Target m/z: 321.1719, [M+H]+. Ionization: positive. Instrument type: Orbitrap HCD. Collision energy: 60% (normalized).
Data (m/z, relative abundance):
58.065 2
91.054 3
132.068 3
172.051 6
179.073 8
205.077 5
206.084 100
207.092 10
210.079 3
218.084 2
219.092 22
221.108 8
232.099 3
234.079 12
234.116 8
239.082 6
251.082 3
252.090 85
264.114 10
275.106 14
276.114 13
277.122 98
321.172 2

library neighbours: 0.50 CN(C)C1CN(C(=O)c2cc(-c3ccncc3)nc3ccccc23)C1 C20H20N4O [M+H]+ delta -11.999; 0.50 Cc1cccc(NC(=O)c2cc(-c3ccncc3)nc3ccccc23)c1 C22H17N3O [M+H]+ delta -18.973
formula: C19H20N4O
fragments: 277.122 C17H15N3O+; 276.114 C17H14N3O+; 275.106 C17H13N3O+; 219.092 C15H11N2+; 206.084 C14H10N2+
smiles: CN(C)Cc1ccc(-c2nc3cccc4c3n2CCNC4=O)cc1
